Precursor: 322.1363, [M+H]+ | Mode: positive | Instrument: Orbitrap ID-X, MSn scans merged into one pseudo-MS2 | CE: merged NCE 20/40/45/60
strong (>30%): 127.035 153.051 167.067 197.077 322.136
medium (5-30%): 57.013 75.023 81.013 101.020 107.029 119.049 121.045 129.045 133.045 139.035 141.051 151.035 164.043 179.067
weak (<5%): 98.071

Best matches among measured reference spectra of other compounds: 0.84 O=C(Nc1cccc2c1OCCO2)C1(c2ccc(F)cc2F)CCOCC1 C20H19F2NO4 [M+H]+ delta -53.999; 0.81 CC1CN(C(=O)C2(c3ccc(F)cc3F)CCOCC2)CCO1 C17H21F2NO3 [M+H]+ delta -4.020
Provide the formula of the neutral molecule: C16H17F2N3O2
IHD? 9
Write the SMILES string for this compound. Cn1cc(NC(=O)C2(c3ccc(F)cc3F)CCOCC2)cn1
